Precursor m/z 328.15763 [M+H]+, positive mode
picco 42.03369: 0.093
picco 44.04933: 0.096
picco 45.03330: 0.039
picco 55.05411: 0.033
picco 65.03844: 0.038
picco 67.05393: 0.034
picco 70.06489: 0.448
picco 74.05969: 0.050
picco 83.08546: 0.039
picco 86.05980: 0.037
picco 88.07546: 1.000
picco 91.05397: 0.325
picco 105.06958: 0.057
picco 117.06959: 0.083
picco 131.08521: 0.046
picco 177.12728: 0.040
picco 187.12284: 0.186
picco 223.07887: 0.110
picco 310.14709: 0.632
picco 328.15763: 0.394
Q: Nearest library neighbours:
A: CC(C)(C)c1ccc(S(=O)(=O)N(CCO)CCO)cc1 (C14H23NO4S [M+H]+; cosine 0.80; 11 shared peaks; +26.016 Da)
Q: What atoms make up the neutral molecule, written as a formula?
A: C16H25NO4S
Q: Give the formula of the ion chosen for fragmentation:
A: C16H26NO4S+
Q: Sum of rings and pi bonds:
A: 5
Q: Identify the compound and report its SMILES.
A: O=S(=O)(c1ccc(C2CCCCC2)cc1)N(CCO)CCO
Q: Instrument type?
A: Orbitrap ID-X, MSn scans merged into one pseudo-MS2
Q: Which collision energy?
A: stepped or merged NCE 20/30/40/60
